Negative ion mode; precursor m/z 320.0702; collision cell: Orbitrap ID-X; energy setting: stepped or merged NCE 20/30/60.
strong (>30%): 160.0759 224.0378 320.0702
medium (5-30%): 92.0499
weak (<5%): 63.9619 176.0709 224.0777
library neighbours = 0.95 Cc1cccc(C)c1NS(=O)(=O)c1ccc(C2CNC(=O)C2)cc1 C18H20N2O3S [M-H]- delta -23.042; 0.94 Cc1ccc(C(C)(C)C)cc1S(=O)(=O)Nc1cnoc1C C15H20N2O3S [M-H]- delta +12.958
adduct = [M-H]-
neutral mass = 321.0783
candidate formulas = C8H18Cl2FN5O3 (+1.3 ppm), C13H17ClFNO5 (-1.4 ppm), C7H18ClFN5O4P (+1.8 ppm), C14H15N3O4S (-2.6 ppm), C8H14F3N3O7 (-2.8 ppm); 35 CHNOPSFCl formulas within 5 ppm
formula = C14H15N3O4S
fragments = 224.0378 C10H10NO3S-, 160.0759 C10H10NO-, 92.0499 C6H6N-
rdbe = 9
smiles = Cc1cc(NS(=O)(=O)c2ccc(NC(=O)C3CC3)cc2)no1
name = N-(4-{[(5-methyl-3-isoxazolyl)amino]sulfonyl}phenyl)cyclopropanecarboxamide
